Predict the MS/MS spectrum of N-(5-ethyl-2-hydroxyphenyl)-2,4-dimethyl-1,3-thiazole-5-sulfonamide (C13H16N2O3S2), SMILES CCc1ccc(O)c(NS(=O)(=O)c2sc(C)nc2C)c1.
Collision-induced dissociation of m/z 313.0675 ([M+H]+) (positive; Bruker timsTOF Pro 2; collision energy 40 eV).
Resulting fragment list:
73.011 10
91.055 5 C7H7+
93.058 7 C6H7N+
108.081 15 C7H10N+
109.065 3 C7H9O+
113.030 7 C5H7NS+
114.038 100 C5H8NS+
122.060 2 C7H8NO+
136.076 19 C8H10NO+
178.000 27 C5H8NO2S2+
Collision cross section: 168.7
